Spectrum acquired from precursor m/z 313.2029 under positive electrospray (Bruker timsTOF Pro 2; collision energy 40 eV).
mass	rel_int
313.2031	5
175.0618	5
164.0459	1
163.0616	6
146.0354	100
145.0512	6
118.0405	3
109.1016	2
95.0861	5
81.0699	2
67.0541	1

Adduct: [M+H]+
Formula: C18H24N4O
Smiles: O=C(c1cn2cccnc2n1)N1CCCC1CC1CCCCC1
